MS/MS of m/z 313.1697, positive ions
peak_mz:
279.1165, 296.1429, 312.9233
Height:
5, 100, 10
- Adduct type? [M+H]+
- Mass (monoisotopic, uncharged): 312.1626
- Which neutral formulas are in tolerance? C15H30Cl2O2 (+0.4 ppm), C12H18F2N8 (+0.6 ppm), C22H20N2 (-0.7 ppm), C12H29N2O3PS (-3.9 ppm), C11H22F2N4O4 (+4.8 ppm); 15 CHNOPSFCl formulas within 5 ppm
- Formula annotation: C22H20N2
- Instrument: Orbitrap ID-X
- Which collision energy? NCE 15%
